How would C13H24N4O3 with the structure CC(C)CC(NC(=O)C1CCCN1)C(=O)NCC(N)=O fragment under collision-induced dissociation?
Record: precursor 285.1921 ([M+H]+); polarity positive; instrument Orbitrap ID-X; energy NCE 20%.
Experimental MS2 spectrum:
70.065	85	C4H8N+
86.096	8	C5H12N+
171.113	5	C8H15N2O2+
183.149	100	C10H19N2O+
188.139	19	C8H18N3O2+
211.144	44	C11H19N2O2+
268.166	4	C13H22N3O3+
285.192	9	C13H25N4O3+
